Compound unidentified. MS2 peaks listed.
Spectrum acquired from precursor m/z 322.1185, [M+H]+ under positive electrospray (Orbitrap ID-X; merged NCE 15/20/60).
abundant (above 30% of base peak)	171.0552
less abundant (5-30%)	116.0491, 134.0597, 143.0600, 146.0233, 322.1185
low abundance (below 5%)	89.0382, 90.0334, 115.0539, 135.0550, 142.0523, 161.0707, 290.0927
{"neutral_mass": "321.1113", "precursor_ion": "C18H16N3O3+", "fragments": "171.0552 C10H7N2O+, 146.0233 C8H4NO2+, 143.0600 C9H7N2+, 142.0523 C9H6N2+, 134.0597 C8H8NO+, 116.0491 C8H6N+", "formula": "C18H15N3O3", "rdbe": "13", "groups": "ester, amide, methoxy, benzene ring, pyrazole", "smiles": "COC(=O)c1ccccc1NC(=O)c1ccc(-n2cccn2)cc1"}
